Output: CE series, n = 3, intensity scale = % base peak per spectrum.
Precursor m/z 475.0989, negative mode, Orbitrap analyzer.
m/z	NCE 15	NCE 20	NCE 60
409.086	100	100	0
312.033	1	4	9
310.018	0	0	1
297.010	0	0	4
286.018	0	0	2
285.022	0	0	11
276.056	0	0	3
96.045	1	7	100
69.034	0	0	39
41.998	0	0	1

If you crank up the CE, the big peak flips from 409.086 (C21H15ClFN4O2-) to 96.045 (C5H6NO-).
adduct: [M+HCOO]-
formula: C21H17ClF2N4O2
smiles: C=CC(=O)N1CCN(c2ncnc3c(F)c(-c4c(O)cccc4F)c(Cl)cc23)CC1
